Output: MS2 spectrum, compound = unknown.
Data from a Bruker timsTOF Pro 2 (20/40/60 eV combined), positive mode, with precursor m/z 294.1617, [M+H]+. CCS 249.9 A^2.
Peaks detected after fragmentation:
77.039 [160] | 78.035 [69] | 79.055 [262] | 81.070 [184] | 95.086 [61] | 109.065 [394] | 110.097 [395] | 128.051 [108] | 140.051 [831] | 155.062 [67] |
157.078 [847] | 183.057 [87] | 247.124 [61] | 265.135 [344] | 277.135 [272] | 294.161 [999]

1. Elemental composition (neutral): C15H20FN3O2
2. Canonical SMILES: COc1ccnc(CNC(=O)C2NCC23CCCC3)c1F
